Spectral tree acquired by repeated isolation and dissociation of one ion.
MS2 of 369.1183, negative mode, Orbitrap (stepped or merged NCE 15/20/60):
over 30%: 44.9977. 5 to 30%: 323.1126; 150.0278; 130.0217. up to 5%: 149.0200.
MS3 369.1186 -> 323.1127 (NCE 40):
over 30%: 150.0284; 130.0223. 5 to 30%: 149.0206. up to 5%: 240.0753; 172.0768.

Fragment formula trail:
C16H16F3N4O3- -(CH2O2)-> C15H14F3N4O-
Precursor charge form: [M+HCOO]-
Molecular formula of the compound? C15H15F3N4O
Structure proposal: Nc1cn(Cc2ccc(C(=O)NC3CC3)cc2)nc1C(F)(F)F
